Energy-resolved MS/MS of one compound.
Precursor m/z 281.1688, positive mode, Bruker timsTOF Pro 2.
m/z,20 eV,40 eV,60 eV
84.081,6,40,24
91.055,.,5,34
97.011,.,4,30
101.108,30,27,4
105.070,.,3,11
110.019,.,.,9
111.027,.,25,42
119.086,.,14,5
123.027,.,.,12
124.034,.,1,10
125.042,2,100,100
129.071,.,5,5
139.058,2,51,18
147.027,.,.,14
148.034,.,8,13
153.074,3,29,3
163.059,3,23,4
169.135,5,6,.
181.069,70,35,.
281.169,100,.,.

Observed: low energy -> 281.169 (C15H25N2OS+) base peak; high energy -> 125.042 (C7H9S+) base peak.
Question: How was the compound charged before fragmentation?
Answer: [M+H]+
Question: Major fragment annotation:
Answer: 181.069 C10H13OS+; 163.059 C10H11S+; 153.074 C9H13S+; 148.034 C9H8S+; 147.027 C9H7S+; 139.058 C8H11S+; 125.042 C7H9S+; 124.034 C7H8S+
Question: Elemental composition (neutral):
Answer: C15H24N2OS
Question: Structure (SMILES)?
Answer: Cc1cc(CCCC(=O)N2CCC(CN)C2)c(C)s1
